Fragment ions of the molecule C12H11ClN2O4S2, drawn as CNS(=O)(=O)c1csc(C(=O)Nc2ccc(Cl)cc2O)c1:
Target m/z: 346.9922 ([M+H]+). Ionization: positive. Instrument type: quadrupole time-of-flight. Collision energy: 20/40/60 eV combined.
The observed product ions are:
strong (>30%): 203.9788
medium (5-30%): 82.9954 126.9847 174.9521 346.9933
weak (<5%): 68.0499 70.9954 78.0344 81.9879 110.9905 112.0218
